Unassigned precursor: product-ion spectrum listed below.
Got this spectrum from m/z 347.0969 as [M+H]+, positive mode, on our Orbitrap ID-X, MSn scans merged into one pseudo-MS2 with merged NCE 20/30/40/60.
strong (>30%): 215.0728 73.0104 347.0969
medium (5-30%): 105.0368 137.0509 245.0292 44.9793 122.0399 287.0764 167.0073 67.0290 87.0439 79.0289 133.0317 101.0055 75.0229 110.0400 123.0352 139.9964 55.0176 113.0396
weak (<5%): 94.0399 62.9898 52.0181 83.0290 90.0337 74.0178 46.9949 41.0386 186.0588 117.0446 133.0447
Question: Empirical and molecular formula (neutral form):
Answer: C16H15FN4O2S
Question: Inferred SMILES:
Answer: CCC(Sc1ccc2nnc(-c3cccc(F)c3)n2n1)C(=O)OC
